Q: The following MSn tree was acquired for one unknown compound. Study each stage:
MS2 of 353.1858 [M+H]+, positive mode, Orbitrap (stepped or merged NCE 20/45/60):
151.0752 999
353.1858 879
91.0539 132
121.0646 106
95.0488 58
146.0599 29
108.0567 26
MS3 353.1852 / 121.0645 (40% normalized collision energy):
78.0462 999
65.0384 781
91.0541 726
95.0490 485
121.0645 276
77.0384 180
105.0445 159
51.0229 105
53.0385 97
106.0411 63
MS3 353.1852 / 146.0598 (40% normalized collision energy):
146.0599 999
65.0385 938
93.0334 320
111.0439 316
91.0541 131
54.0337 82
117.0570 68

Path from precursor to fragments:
C21H25N2O3+, minus C13H16N2O2 gives C8H9O+
C21H25N2O3+, minus C12H17NO2 gives C9H8NO+
FORMULA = C21H24N2O3
SMILES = COc1cc(CN2CCCC(c3nc4ccccc4o3)C2)cc(OC)c1
